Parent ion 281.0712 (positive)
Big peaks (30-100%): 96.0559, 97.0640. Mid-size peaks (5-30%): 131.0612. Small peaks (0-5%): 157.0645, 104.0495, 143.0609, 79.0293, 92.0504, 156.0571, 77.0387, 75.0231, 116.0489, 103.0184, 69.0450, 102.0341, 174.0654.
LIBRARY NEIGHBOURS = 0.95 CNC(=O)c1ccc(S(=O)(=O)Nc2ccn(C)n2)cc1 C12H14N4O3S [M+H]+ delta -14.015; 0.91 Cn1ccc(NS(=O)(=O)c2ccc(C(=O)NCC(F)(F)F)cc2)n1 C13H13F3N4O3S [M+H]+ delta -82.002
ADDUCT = [M+H]+
CANDIDATE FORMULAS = C11H12N4O3S (+3.3 ppm), C9H14F2N4S2 (+4.0 ppm), C9H14FN2O5P (+5.3 ppm), C9H9FN8S (-5.6 ppm), C5H12ClF3N6O2 (-8.3 ppm); 43 CHNOPSFCl formulas within 10 ppm
FORMULA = C11H12N4O3S
RDBE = 8
GROUPS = amide; sulfonamide; benzene ring; pyrazole
SMILES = Cn1ccc(NS(=O)(=O)c2ccc(C(N)=O)cc2)n1
NAME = 4-[(1-methyl-1H-pyrazol-3-yl)sulfamoyl]benzamide
INSTRUMENT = Bruker timsTOF Pro 2
COLLISION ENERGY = 60 eV
CCS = 166.3
